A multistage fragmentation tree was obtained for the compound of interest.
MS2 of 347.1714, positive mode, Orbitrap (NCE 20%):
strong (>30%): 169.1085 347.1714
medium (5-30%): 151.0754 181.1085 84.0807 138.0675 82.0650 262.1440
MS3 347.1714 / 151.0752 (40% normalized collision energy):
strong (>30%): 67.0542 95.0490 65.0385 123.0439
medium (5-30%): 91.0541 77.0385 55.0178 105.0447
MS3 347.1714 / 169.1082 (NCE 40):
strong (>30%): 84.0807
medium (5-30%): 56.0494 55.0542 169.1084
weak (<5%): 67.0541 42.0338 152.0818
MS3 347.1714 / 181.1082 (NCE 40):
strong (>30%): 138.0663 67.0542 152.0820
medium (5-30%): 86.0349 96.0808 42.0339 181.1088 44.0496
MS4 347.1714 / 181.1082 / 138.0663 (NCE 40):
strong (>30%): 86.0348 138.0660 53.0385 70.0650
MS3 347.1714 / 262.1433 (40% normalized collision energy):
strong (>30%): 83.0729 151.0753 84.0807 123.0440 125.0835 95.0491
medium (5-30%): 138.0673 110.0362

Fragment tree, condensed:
C17H23N4O4+, minus C8H12N4O2 gives C9H11O2+
C17H23N4O4+, minus C10H10O3 gives C7H13N4O+
C17H23N4O4+, minus C9H10O3 gives C8H13N4O+, minus C2H5N gives C6H8N3O+
C17H23N4O4+, minus C2H3N3O gives C15H20NO3+
{"adduct": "[M+H]+", "formula": "C17H22N4O4", "smiles": "CCOc1ccc(OCC(=O)N2CCC(n3cn[nH]c3=O)CC2)cc1"}
